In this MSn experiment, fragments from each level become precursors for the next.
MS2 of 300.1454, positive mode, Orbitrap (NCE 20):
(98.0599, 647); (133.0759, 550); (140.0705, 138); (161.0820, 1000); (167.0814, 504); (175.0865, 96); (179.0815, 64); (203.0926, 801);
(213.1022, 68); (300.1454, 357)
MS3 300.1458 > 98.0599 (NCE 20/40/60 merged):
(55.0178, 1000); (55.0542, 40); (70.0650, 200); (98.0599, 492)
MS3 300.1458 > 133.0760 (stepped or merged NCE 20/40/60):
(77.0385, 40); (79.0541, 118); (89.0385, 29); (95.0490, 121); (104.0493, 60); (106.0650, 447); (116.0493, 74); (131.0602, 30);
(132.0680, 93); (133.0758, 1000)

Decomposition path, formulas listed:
C15H18N5O2+ -(C10H10N4O)-> C5H8NO+
Adduct	[M+H]+
Formula	C15H17N5O2
Smiles	O=C(CC1CCCC(=O)N1)Nc1cn(-c2ccccc2)nn1
